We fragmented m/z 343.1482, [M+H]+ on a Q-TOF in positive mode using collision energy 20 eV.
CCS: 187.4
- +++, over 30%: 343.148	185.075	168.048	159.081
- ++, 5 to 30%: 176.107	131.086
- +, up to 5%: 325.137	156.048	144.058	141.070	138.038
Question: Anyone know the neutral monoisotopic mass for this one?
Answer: 342.1402
Question: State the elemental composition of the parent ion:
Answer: C19H23N2O2S+
Question: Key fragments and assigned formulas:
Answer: 325.137 C19H21N2OS+; 185.075 C8H13N2OS+; 176.107 C11H14NO+; 168.048 C8H10NOS+; 159.081 C11H11O+; 141.070 C11H9+; 131.086 C10H11+
Question: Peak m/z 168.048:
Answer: C8H10NOS+
Question: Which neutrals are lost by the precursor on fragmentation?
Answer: H2O (water) to 325.137
Question: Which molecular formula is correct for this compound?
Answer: C19H22N2O2S
Question: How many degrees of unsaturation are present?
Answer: 10
Question: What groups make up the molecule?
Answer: amide; benzene ring; thiazole
Question: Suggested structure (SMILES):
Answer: CC1(c2ccccc2)CC1C(=O)NCCc1nc2c(s1)COCC2
